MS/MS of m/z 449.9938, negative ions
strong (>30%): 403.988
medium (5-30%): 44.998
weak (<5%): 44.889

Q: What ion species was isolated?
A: [M+HCOO]-
Q: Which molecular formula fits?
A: C14H14BrF2N3O2S
Q: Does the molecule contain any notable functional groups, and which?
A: sulfonamide; benzene ring; pyrazole; aryl fluoride; aryl bromide
Q: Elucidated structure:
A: c1c(Br)cnn1CC1CN(S(=O)(=O)Cc2cc(F)ccc2F)C1
Q: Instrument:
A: Orbitrap ID-X
Q: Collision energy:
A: NCE 15
